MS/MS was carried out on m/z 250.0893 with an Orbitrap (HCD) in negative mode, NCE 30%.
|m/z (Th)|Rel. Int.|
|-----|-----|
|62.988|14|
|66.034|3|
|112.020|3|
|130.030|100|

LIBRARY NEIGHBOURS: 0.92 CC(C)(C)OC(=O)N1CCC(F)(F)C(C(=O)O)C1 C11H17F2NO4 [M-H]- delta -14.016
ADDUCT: [M-H]-
NEUTRAL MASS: 251.0969
FORMULA: C10H15F2NO4
SMILES: CC(C)(C)OC(=O)N1CC(C(=O)O)(C(F)F)C1
